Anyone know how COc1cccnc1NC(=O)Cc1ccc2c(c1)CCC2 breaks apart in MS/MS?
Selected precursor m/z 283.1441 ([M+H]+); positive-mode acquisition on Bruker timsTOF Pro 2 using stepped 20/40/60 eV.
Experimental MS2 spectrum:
Peak m/z	rel_int	label
82.054	8	C4H6N2+
91.055	17	C7H7+
110.048	60	C5H6N2O+
115.055	6	C9H7+
116.063	10	C9H8+
125.072	93	C6H9N2O+
129.070	4	C10H9+
131.086	47	C10H11+
265.134	7	C17H17N2O+
283.145	100	C17H19N2O2+
Ion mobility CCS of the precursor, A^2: 165.8
